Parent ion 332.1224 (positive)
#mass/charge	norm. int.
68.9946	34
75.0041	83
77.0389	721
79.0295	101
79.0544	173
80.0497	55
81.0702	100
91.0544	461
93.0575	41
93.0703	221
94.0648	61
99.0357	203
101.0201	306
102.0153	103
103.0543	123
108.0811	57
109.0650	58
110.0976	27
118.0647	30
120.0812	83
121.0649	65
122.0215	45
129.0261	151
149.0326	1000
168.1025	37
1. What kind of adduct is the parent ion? [M+H]+
2. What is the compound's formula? C14H16F3N3O3
3. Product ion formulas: 149.0326 C5H4F3N2+; 99.0357 C4H4FN2+; 93.0703 C7H9+; 91.0544 C7H7+; 77.0389 C6H5+
4. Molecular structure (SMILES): N1(C(=O)Cn2ccc(C(F)(F)F)n2)CCC2(CC1)CC2C(=O)O
5. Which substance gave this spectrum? 6-{2-[3-(trifluoromethyl)-1H-pyrazol-1-yl]acetyl}-6-azaspiro[2.5]octane-1-carboxylic acid
6. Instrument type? Bruker timsTOF Pro 2
7. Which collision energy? 60 eV
8. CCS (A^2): 170.2
